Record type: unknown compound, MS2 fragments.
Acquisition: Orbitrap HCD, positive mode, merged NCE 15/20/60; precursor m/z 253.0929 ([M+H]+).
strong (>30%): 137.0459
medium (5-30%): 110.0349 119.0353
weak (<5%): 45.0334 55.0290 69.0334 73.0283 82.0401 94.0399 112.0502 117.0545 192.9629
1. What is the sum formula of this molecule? C10H12N4O4
2. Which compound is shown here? 2'-Deoxyinosine
3. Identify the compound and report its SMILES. O=c1nc[nH]c2c1ncn2C1CC(O)C(CO)O1
4. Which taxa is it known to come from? Homo sapiens
